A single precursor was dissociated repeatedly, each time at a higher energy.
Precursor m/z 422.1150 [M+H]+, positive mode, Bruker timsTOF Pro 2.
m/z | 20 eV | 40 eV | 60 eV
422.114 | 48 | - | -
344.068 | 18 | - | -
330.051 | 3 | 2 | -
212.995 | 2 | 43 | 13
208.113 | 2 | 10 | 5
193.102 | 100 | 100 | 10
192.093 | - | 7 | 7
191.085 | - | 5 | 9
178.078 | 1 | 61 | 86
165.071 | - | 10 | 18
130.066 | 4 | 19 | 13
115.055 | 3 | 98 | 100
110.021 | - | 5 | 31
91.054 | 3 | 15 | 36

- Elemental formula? C20H18F3N3O2S
- Structure, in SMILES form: O=S(=O)(c1cnn(CC(F)(F)F)c1)N1Cc2ccccc2C(c2ccccc2)C1
- Name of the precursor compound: 4-phenyl-2-{[1-(2,2,2-trifluoroethyl)-1H-pyrazol-4-yl]sulfonyl}-1,2,3,4-tetrahydroisoquinoline
